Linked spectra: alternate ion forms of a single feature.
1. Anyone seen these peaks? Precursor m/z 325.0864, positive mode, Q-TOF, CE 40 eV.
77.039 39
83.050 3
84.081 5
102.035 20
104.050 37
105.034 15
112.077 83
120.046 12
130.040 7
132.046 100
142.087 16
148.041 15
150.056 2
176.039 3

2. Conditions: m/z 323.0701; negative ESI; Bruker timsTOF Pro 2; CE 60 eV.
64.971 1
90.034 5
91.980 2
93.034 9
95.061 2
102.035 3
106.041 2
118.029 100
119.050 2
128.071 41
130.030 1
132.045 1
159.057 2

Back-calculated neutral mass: 324.0791 from 325.0864 as [M+H]+; 324.0774 from 323.0701 as [M-H]-.
State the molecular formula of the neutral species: C14H16N2O5S
Q: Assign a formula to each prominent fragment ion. from the [M-H]- precursor, 128.071 C6H10NO2-, 118.029 C7H4NO-, 102.035 C7H4N-, 93.034 C6H5O-, 90.034 C6H4N-
Putative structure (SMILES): O=S(=O)(Cc1noc2ccccc12)N1CC(C)C(C(=O)O)C1
Annotated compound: rac-(3R,4R)-1-[(1,2-benzoxazol-3-yl)methanesulfonyl]-4-methylpyrrolidine-3-carboxylic acid
